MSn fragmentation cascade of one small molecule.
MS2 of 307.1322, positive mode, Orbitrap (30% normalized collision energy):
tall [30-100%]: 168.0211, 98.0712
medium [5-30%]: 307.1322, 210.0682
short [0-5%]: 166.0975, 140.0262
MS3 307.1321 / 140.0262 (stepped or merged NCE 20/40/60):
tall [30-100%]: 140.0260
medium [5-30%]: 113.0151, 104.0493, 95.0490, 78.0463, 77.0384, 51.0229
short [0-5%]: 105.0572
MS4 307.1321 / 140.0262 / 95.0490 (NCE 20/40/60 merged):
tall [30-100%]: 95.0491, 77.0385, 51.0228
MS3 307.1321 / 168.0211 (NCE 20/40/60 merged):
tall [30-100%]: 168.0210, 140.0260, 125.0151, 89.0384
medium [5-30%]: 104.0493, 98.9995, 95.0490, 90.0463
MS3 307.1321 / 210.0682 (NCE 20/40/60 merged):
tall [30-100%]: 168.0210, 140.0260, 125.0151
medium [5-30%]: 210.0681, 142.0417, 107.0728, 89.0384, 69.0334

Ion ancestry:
C15H20ClN4O+, minus C8H13N3O gives C7H7ClN+
C15H20ClN4O+, minus C7H13N3 gives C8H7ClNO+
C15H20ClN4O+, minus C4H7N3 gives C11H13ClNO+
1. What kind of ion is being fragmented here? [M+H]+
2. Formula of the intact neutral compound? C15H19ClN4O
3. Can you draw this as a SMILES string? Cc1nc(C)n(C(C)CC(=O)Nc2cc(Cl)ccc2C)n1
